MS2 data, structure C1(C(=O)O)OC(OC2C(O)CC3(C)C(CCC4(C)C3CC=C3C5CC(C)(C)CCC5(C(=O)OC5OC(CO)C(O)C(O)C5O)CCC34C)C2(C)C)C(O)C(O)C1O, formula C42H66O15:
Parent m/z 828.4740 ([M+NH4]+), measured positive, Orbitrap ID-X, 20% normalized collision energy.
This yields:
177.1637 [124] "C13H21+"
187.1483 [125] "C14H19+"
189.1637 [173] "C14H21+"
191.1791 [75] "C14H23+"
201.1637 [122] "C15H21+"
203.1795 [365] "C15H23+"
205.1587 [99] "C14H21O+"
207.1743 [162] "C14H23O+"
247.1700 [85] "C16H23O2+"
249.1849 [280] "C16H25O2+"
391.3364 [253] "C29H43+"
409.3472 [836] "C29H45O+"
411.3253 [100] "C28H43O2+"
427.3577 [101] "C29H47O2+"
437.3419 [999] "C30H45O2+"
455.3522 [397] "C30H47O3+"
